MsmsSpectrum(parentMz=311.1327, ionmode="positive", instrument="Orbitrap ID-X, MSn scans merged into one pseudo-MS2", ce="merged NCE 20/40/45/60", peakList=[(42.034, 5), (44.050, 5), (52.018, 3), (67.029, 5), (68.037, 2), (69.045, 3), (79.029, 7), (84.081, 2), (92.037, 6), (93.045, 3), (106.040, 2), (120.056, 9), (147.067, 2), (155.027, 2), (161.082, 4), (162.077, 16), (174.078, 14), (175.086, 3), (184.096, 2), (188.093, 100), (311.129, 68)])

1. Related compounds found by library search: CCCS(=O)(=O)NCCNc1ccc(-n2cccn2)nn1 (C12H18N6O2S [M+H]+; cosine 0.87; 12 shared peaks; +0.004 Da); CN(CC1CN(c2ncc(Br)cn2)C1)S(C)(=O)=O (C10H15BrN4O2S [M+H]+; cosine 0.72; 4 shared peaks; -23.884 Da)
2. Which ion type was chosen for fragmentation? [M+H]+
3. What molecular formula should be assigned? C17H18N4S
4. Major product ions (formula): 44.050 C2H6N+, 42.034 C2H4N+
5. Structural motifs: aniline nitrogen; benzene ring; piperazine; thiophene; pyrimidine
6. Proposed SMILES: Cc1cccc(N2CCN(c3ncnc4ccsc34)CC2)c1
